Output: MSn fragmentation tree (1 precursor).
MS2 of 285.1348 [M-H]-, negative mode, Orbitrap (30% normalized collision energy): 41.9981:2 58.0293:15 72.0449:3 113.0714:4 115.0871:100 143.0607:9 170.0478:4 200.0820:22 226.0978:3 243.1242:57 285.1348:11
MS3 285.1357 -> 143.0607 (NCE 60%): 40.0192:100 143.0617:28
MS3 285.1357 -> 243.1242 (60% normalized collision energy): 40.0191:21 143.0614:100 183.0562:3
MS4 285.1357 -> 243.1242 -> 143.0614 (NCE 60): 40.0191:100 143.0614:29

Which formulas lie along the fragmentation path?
C15H17N4O2- -(C6H10N2O2)-> C9H7N2-
C15H17N4O2- -(C2H2O)-> C13H15N4O- -(C4H8N2O)-> C9H7N2-
Q: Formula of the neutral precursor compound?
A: C15H18N4O2
Q: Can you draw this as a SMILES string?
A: CC(=O)NCCN(C)C(=O)c1ccccc1-c1ncc[nH]1
